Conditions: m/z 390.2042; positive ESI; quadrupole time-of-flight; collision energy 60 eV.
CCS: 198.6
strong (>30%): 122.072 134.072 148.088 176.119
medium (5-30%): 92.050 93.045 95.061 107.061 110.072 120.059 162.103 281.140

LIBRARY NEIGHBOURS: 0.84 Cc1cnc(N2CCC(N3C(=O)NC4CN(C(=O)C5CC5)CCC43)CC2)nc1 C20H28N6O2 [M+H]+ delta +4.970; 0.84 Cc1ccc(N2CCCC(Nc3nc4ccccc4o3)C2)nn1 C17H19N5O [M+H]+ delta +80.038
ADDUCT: [M+H]+
FORMULA: C21H23N7O
FRAGMENTS: 176.119 C10H14N3+; 148.088 C8H10N3+; 122.072 C6H8N3+
NAME: 6-{[1-(6-methylpyridazin-3-yl)piperidin-3-yl]amino}-N-phenylpyridazine-3-carboxamide
SMILES: Cc1ccc(N2CCCC(Nc3ccc(C(=O)Nc4ccccc4)nn3)C2)nn1
